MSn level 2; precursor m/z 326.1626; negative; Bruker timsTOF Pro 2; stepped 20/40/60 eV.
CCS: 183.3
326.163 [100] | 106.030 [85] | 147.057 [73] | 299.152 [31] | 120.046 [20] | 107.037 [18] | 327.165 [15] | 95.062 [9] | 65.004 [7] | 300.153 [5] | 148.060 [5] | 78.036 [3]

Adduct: [M-H]-
Candidate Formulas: C17H21N5O2 (+1.1 ppm), C9H22FN7O5 (+9.9 ppm), C12H19F2N9 (-10.0 ppm); 30 CHNOPSFCl formulas within 10 ppm
Formula: C17H21N5O2
Smiles: Cc1cc(C(=O)NCCCn2nc(C)cc2C)c2c(C)noc2n1
